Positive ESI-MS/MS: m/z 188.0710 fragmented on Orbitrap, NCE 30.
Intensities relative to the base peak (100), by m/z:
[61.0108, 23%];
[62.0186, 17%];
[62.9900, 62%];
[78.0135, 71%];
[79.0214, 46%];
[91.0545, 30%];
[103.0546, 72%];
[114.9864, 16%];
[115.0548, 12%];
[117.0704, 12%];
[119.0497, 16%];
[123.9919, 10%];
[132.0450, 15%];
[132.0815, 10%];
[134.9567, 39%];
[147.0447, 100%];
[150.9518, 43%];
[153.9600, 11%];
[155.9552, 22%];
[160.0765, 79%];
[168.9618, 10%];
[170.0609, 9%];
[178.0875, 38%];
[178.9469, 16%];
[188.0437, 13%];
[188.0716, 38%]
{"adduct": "[M+H-H2O]+", "formula": "C11H11NO3", "smiles": "O=C(O)c1cccc(N2CCCC2=O)c1"}
